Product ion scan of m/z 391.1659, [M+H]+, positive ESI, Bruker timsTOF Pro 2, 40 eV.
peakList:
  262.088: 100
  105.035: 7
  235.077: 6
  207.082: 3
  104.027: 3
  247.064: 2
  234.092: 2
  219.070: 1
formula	C23H22N2O4
smiles	Cc1ccc(-c2cnc(-c3ccccc3C(=O)N3CCC(C(=O)O)CC3)o2)cc1
